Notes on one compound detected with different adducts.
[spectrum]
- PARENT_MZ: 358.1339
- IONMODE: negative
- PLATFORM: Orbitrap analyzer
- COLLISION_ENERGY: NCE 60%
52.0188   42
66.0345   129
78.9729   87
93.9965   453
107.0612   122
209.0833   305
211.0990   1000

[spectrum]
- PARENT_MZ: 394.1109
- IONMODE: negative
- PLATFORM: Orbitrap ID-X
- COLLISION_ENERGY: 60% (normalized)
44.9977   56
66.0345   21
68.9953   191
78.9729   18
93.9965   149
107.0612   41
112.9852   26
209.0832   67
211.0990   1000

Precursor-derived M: 359.1412 from 358.1339 as [M-H]-; 359.1415 from 394.1109 as [M+Cl]-.
formula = C17H21N5O2S
fragments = from the [M-H]- precursor, 211.0990 C12H11N4-; 209.0833 C12H9N4-; 93.9965 CH4NO2S-; 78.9729 HNO2S-; 66.0345 C4H4N-
smiles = CS(=O)(=O)NC1CC(Nc2nc(-c3cccnc3)nc3c2CCC3)C1
